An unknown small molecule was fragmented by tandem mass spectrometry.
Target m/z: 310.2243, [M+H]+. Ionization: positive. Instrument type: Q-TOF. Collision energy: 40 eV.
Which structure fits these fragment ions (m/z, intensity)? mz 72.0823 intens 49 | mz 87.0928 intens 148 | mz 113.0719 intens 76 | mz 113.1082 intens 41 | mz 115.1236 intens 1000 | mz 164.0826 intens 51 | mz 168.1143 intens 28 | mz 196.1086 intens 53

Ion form [M+H]+; neutral M computed as 310.2243 - 1.0073 = 309.2170.
Considering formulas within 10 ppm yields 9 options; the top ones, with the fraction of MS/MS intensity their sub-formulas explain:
C15H27N5O2 +1.8 ppm, 100%
C12H28FN5O3 -1.9 ppm, 91%
C10H28ClN9 +4.5 ppm, 93%
Since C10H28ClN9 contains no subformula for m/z 113.0719, and C15H27N5O2 yields C5H9N2O+, the latter is preferred.
With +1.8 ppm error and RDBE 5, C15H27N5O2 fits the fragments better than the alternatives.
The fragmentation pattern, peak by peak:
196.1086 C9H14N3O2+, loss of C6H14N2
164.0826 C8H10N3O+, loss of C7H18N2O
115.1236 C6H15N2+, loss of C9H13N3O2
113.0719 C5H9N2O+, loss of C10H19N3O
87.0928 C4H11N2+, loss of C11H17N3O2
Formula C15H27N5O2 - structure COCCn1nc(C)c(NC(=O)N2CCCN(C)CC2)c1C.
